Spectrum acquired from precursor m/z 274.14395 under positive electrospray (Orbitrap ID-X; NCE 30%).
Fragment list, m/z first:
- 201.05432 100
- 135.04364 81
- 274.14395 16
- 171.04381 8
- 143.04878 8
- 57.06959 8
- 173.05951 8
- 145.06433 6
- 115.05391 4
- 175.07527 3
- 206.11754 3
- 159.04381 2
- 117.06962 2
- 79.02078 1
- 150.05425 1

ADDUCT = [M+H]+
FORMULA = C16H19NO3
SMILES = CC(C)CNC(=O)C=CC=Cc1ccc2c(c1)OCO2
NAME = Piperlonguminine
MAIN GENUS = Piper
